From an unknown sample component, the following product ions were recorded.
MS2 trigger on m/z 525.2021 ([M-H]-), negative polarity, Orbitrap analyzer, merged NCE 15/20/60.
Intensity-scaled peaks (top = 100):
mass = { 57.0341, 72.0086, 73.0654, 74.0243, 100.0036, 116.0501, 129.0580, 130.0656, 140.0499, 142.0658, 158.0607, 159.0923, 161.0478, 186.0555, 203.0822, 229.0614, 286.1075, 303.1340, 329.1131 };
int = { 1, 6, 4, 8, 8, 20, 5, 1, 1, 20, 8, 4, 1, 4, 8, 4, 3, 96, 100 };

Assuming [M-H]-, what neutral mass results? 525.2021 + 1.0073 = 526.2094 Da.
The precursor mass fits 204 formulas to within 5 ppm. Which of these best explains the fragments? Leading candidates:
C25H31N6O5P 0.0 ppm, 100%
C26H31ClN6O4 -0.3 ppm, 100%
C31H30N2O6 -1.9 ppm, 100%
Parsimony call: C31H30N2O6 (-1.9 ppm, RDBE 18) beats C25H31N6O5P, which covers the fragments equally but needs more heteroatom kinds.
Top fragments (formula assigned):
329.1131 C17H17N2O5-, loss of C14H12O
303.1340 C16H19N2O4-, loss of C15H10O2
203.0822 C11H11N2O2-, loss of C20H18O4
158.0607 C10H8NO-, loss of C21H21NO5
142.0658 C10H8N-, loss of C21H21NO6
116.0501 C8H6N-, loss of C23H23NO6
100.0036 C3H2NO3-, loss of C28H27NO3
74.0243 C2H4NO2-, loss of C29H25NO4; glycinate
72.0086 C2H2NO2-, loss of C29H27NO4
Each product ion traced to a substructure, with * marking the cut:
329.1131 *C(=O)NC(Cc1cn(C(=O)OC(C)(C)C)c2ccccc12)C(=O)O
303.1340 *NC(Cc1cn(C(=O)OC(C)(C)C)c2ccccc12)C(=O)O
203.0822 *NC(Cc1cn(*)c2ccccc12)C(=O)O
158.0607 *Cc1cn(C(*)=O)c2ccccc12
Thus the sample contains Fmoc-D-Trp(Boc)-OH (C31H30N2O6), drawn as CC(C)(C)OC(=O)n1cc(CC(NC(=O)OCC2c3ccccc3-c3ccccc32)C(=O)O)c2ccccc21.
Which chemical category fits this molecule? Benzenoids / Fluorenes
